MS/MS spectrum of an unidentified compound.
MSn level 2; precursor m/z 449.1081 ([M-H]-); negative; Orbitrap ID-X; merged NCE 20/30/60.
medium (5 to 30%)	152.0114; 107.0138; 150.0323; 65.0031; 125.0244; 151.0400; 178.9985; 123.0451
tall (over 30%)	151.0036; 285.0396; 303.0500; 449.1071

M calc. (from [M-H]-): 449.1081 + 1.0073 = 450.1154 Da
Mass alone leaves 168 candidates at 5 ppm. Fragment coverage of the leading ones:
C16H23ClN4O9 0.0 ppm, 100%
C15H23N4O10P +0.4 ppm, 100%
C20H17F3N4O5 +0.6 ppm, 100%
C18H14N10O5 +1.1 ppm, 100%
C21H22O11 -1.9 ppm, 100%
Fragment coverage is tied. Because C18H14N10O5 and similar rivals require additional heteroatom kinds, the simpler C21H22O11 is chosen (-1.9 ppm; RDBE 11).
The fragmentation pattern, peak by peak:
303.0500 C15H11O7-, loss of an anhydro-deoxyhexose (C6H10O4)
285.0396 C15H9O6-, loss of C6H12O5
152.0114 C7H4O4-, loss of C14H17O7
151.0036 C7H3O4-, loss of C14H18O7
150.0323 C8H6O3-, loss of C13H15O8
107.0138 C6H3O2-, loss of C15H18O9
65.0031 C4HO-, loss of C17H20O10
Putative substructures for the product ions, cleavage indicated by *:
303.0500 *OC1C(=O)c2c(O)cc(O)cc2OC1c1ccc(O)c(O)c1
285.0396 *C1C(=O)c2c(O)cc(O)cc2OC1c1ccc(O)c(O)c1
152.0114 *Oc1cc(O)cc(O)c1C(*)=O
151.0036 *Oc1cc(O)cc(O)c1C(*)=O
Identified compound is Astilbin; C21H22O11; CC1OC(OC2C(=O)c3c(O)cc(O)cc3OC2c2ccc(O)c(O)c2)C(O)C(O)C1O
Structural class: Flavonoid glycosides
